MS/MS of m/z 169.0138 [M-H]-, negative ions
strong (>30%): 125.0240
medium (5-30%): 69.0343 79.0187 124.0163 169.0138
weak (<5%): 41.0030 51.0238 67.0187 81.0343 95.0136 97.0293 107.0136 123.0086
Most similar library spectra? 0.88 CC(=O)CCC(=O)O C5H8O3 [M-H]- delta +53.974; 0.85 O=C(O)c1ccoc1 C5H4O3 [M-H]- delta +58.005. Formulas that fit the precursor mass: C5H8F2O2S (-1.4 ppm), C7H6O5 (-2.6 ppm). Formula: C7H6O5. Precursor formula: C7H5O5-. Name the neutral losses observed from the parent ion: CO2 (carbon dioxide) to 125.0240. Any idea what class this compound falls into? Benzenoids > Benzene and substituted derivatives > Benzoic acids and derivatives. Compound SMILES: O=C(O)c1cc(O)c(O)c(O)c1. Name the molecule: Gallic acid. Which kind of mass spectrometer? Orbitrap ID-X, MSn scans merged into one pseudo-MS2. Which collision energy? NCE 20/30/40/60 merged.
